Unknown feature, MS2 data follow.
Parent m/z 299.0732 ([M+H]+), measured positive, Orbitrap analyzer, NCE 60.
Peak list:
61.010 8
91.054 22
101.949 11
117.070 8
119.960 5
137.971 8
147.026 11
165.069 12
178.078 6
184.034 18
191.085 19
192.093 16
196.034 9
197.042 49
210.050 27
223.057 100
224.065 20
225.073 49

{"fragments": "225.073 C15H13S+, 224.065 C15H12S+, 223.057 C15H11S+, 210.050 C14H10S+, 197.042 C13H9S+, 191.085 C15H11+, 184.034 C12H8S+, 91.054 C7H7+", "formula": "C17H14O3S", "rdbe": "11", "class": "Organoheterocyclic compounds > Benzothiepins > Dibenzothiepins", "smiles": "CC(C(=O)O)c1ccc2c(c1)CC(=O)c1ccccc1S2", "name": "zaltoprofen"}
